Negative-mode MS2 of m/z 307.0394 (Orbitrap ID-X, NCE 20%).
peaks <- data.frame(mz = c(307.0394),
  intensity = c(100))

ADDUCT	[M-H]-
NEUTRAL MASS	308.0467
FORMULA	C13H12N2O5S
GROUPS	ester; sulfone; methoxy; benzene ring; pyrimidine
SMILES	COC(=O)c1c(S(C)(=O)=O)[nH]c(-c2ccccc2)nc1=O
